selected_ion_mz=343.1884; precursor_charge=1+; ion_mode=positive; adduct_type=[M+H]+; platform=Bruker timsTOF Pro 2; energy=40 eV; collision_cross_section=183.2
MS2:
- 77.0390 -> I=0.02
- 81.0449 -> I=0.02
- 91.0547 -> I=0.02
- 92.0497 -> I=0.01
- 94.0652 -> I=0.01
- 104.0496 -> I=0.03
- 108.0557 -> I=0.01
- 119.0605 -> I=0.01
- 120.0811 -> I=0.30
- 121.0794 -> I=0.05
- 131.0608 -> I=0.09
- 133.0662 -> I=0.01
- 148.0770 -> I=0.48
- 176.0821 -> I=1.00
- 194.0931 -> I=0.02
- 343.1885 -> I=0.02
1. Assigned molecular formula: C17H22N6O2
2. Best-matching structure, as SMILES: Cc1nc(C2CCCN(C(=O)c3ccc(N4CCCC4)nn3)C2)no1
3. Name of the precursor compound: 3-[3-(5-methyl-1,2,4-oxadiazol-3-yl)piperidine-1-carbonyl]-6-(pyrrolidin-1-yl)pyridazine
